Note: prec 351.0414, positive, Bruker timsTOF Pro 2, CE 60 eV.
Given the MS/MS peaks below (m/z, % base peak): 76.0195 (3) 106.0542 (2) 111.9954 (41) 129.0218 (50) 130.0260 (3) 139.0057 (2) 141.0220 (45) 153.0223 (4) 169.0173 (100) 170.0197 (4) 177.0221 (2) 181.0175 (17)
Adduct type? [M+H]+. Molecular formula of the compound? C15H12Cl2N4O2. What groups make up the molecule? amide, pyridine, aryl chloride. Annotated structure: O=C(Nc1ncccc1Cl)C1CC1C(=O)Nc1ncccc1Cl.
